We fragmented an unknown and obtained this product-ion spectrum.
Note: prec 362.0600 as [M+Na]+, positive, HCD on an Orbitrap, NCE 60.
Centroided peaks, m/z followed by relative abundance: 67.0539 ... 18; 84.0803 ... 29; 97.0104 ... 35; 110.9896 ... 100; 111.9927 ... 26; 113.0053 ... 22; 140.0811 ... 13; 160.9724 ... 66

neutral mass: 339.0711
precursor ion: C14H17N3NaO3S2+
fragments: 160.9724 C5H5O2S2+; 97.0104 C5H5S+; 84.0803 C5H10N+; 67.0539 C5H7+
diagnostic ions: 84.0803 = tetrahydropyridinium (piperidine type)
formula: C14H17N3O3S2
rdbe: 8
groups: sulfonamide, piperidine, thiophene, pyrimidine
smiles: Cc1ccc(S(=O)(=O)N2CCCC(Oc3ncccn3)C2)s1
